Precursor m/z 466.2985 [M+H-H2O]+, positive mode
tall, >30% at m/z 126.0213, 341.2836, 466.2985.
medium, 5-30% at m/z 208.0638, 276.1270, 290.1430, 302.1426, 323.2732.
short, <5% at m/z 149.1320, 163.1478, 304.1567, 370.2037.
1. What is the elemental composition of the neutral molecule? C26H45NO5S
2. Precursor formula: C26H44NO4S+
3. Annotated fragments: 341.2836 C24H37O+, 323.2732 C24H35+, 302.1426 C14H24NO4S+, 290.1430 C13H24NO4S+, 276.1270 C12H22NO4S+, 208.0638 C7H14NO4S+, 163.1478 C12H19+, 126.0213 C2H8NO3S+
4. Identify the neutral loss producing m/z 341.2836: C2H7NO3S
5. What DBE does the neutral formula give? 5
6. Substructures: amide; alcohol; sulfonic acid; steroid-type tetracycle
7. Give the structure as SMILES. CC(CCC(=O)NCCS(=O)(=O)O)C1CCC2C3CCC4CC(O)CCC4(C)C3CCC12C
8. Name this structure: Taurolithocholic acid
9. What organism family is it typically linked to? Hominidae
10. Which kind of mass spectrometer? Orbitrap ID-X
11. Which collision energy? NCE 20
